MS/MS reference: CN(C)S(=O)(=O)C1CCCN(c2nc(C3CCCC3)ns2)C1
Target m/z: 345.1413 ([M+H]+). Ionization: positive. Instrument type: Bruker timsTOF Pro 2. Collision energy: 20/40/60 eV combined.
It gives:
Mass, INTENSITY %, assignment
345.143, 100, C14H25N4O2S2+
300.084, 6, C12H18N3O2S2+
236.122, 59, C12H18N3S+
208.091, 4, C10H14N3S+
196.091, 2, C9H14N3S+
182.075, 16, C8H12N3S+
143.064, 2, C6H11N2S+
141.049, 15, C6H9N2S+
128.053, 6, C6H10NS+
114.038, 13, C5H8NS+
109.077, 9, 
108.069, 5, 
87.002, 2, C2H3N2S+
82.066, 3, C5H8N+
Collision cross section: 175.5
